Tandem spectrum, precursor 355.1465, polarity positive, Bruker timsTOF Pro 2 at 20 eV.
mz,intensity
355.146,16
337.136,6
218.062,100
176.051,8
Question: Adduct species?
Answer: [M+H]+
Question: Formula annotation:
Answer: C20H19FN2O3
Question: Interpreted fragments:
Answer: 337.136 C20H18FN2O2+, 218.062 C12H9FNO2+, 176.051 C10H7FNO+
Question: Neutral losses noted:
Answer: H2O (water) to 337.136
Question: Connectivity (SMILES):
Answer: COCc1ccc(NC(=O)CCc2ncc(-c3ccc(F)cc3)o2)cc1
